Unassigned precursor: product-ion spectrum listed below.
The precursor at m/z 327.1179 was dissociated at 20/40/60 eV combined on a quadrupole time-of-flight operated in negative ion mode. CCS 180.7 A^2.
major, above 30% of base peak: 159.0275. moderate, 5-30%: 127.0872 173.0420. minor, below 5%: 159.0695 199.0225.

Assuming [M-H]-, what neutral mass results? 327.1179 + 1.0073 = 328.1252 Da.
Elemental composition C18H20N2O2S (+1.9 ppm, RDBE 10), picked from 60 formulas within 10 ppm.
Assigned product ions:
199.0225 C12H7OS-, loss of C6H12N2O
173.0420 C11H9S-, loss of C7H10N2O2
159.0275 C10H7S-, loss of C8H12N2O2
127.0872 C6H11N2O-, loss of C12H8OS
Substructure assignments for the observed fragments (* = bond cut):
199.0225 *C(=O)CSc1ccc2ccccc2c1
173.0420 *CSc1ccc2ccccc2c1
159.0275 *Sc1ccc2ccccc2c1
127.0872 *N(C)CC(=O)NC1CC1
The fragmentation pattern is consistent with CN(CC(=O)NC1CC1)C(=O)CSc1ccc2ccccc2c1, formula C18H20N2O2S.
